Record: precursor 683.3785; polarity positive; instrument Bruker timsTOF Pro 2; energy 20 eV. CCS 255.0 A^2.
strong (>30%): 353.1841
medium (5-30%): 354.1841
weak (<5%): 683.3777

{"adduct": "[2M+Na]+", "formula": "C19H26N2O3", "precursor_ion": "C38H52N4NaO6+"}
